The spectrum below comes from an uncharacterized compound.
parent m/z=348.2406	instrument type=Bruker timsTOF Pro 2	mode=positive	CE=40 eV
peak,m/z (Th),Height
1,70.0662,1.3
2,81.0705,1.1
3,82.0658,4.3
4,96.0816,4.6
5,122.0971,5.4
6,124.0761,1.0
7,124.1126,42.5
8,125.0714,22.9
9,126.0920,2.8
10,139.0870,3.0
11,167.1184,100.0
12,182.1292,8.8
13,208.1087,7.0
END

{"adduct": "[M+H]+", "neutral_mass": "347.2321", "precursor_ion": "C18H30N5O2+", "fragments": "208.1087 C10H14N3O2+, 182.1292 C9H16N3O+, 167.1184 C9H15N2O+, 125.0714 C6H9N2O+, 124.1126 C8H14N+", "formula": "C18H29N5O2", "rdbe": "7", "smiles": "C=CCN1CCC(NC(=O)N2CCCC(Cc3nc(C)no3)C2)CC1"}
